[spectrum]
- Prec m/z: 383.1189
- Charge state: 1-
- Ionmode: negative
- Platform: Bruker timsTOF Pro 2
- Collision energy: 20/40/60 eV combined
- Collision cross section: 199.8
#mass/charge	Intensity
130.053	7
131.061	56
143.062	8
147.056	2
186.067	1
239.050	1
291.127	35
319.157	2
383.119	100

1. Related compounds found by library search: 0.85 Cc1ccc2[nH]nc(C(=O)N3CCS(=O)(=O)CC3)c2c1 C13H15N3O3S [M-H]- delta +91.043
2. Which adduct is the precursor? [M-H]-
3. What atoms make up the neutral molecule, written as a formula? C19H20N4O3S
4. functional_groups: amide; aniline nitrogen; sulfonamide; benzene ring; imidazole
5. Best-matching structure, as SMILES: O=C(NCCc1nc2ccccc2[nH]1)c1ccc(N2CCCS2(=O)=O)cc1
